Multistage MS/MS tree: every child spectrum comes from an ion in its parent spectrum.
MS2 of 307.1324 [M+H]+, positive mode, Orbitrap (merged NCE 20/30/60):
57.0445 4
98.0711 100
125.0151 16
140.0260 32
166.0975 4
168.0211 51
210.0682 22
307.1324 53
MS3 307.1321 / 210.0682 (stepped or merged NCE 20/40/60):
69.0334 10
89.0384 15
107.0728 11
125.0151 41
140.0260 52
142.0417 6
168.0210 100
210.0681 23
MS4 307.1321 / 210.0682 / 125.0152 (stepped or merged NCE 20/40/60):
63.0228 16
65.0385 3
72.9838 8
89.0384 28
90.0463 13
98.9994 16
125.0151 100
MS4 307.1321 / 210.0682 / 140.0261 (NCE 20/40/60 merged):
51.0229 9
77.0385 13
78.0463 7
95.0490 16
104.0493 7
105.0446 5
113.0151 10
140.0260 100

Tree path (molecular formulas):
C15H20ClN4O+, minus C4H7N3 gives C11H13ClNO+, minus C4H7NO gives C7H6Cl+
C15H20ClN4O+, minus C4H7N3 gives C11H13ClNO+, minus C4H6O gives C7H7ClN+
1. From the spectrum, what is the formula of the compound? C15H19ClN4O
2. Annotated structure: Cc1nc(C)n(C(C)CC(=O)Nc2cc(Cl)ccc2C)n1
